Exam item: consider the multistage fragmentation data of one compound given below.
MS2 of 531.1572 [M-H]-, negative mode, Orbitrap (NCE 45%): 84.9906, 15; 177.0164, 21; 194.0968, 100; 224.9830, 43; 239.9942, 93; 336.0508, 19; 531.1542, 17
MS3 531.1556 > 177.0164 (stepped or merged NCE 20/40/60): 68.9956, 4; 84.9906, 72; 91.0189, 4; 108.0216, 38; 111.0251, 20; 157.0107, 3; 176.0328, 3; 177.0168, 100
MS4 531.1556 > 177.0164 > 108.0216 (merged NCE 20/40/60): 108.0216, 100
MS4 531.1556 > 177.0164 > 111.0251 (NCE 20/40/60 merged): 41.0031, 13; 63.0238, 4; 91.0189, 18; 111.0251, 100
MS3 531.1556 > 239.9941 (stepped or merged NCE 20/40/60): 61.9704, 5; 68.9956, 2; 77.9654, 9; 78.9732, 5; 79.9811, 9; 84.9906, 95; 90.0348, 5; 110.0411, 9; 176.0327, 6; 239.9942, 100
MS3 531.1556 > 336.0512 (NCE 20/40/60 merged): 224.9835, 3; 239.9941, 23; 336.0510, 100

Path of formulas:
C27H26F3N2O4S- -(C17H22FNO2)-> C10H4F2NO2S-
formula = C27H27F3N2O4S
smiles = O=S(=O)(NC1CCCC(N2c3ccccc3CCc3ccccc32)C1O)c1ccc(OC(F)(F)F)cc1
name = SMAP-2
